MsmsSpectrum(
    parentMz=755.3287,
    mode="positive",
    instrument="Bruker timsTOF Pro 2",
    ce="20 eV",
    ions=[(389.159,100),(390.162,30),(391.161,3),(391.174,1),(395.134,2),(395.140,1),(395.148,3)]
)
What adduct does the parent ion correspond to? [2M+Na]+. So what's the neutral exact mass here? 366.1692. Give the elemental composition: C20H22N4O3. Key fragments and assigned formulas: 389.159 C20H22N4NaO3+.
